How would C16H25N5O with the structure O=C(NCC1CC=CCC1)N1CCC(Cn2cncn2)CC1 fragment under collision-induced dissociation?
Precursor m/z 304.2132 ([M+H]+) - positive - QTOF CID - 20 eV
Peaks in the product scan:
m/z:98.0969; I:60; assignment:C6H12N+ | m/z:124.0759; I:4; assignment:C7H10NO+ | m/z:138.0922; I:3; assignment:C8H12NO+ | m/z:167.1295; I:100; assignment:C8H15N4+ | m/z:193.1087; I:98; assignment:C9H13N4O+ | m/z:235.1808; I:13; assignment:C14H23N2O+ | m/z:304.2137; I:39; assignment:C16H26N5O+
